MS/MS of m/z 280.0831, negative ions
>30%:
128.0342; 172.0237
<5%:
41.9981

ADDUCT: [M-H]-
CANDIDATE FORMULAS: C9H11F4N5O (+1.4 ppm), C14H19NOS2 (-1.5 ppm), C13H15NO6 (+1.6 ppm), C7H16F4N3O2P (-4.4 ppm); 11 CHNOPSFCl formulas within 5 ppm
FORMULA: C13H15NO6
GROUPS: carboxylic acid; carbamate; benzene ring
NAME: N-[(Benzyloxy)carbonyl]glutamic acid
SMILES: O=C(O)CCC(NC(=O)OCc1ccccc1)C(=O)O
INSTRUMENT: Orbitrap ID-X
COLLISION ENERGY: stepped or merged NCE 15/20/60
